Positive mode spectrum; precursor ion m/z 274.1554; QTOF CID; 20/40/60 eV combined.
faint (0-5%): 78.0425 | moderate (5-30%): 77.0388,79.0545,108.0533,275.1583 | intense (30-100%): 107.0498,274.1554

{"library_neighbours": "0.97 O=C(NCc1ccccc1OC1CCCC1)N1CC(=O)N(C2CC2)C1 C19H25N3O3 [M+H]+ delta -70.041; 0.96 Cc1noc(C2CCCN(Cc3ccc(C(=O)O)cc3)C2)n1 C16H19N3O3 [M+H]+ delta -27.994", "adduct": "[M+H]+", "formula": "C15H19N3O2", "rdbe": "8", "smiles": "Oc1cccc(CNc2nnc(C3CCCCC3)o2)c1"}
